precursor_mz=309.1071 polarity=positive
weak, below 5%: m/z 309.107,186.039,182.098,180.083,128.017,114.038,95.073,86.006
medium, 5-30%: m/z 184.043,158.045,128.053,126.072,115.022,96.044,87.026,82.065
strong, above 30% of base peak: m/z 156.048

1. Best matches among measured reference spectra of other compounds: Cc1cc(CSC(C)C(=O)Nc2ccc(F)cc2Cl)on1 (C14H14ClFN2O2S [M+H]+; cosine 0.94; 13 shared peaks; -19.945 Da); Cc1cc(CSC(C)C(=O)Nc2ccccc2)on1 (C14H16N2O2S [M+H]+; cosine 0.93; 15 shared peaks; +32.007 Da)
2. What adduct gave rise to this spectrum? [M+H]+
3. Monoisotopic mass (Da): 308.0995
4. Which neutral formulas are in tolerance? C15H17FN2O2S (+1.1 ppm), C7H16ClF3N6O2 (+7.4 ppm), C11H13FN8S (+9.8 ppm); 53 CHNOPSFCl formulas within 10 ppm
5. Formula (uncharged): C15H17FN2O2S
6. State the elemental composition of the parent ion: C15H18FN2O2S+
7. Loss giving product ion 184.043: C7H8FN
8. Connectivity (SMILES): Cc1cc(CSC(C)C(=O)Nc2ccc(C)c(F)c2)on1
9. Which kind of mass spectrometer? Bruker timsTOF Pro 2
10. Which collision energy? 20 eV
11. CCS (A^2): 166.5
